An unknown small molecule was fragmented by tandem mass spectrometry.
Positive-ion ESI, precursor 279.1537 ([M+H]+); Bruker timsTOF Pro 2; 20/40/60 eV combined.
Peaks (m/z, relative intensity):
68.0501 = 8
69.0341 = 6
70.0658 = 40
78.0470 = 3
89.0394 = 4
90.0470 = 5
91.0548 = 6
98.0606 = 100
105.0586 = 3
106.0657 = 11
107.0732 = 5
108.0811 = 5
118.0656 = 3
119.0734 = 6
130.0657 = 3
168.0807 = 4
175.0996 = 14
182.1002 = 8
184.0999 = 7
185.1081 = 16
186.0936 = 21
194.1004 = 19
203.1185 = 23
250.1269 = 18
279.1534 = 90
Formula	C15H22N2OS
Smiles	CC(C)SCc1cccc(NC(=O)C2CCNC2)c1
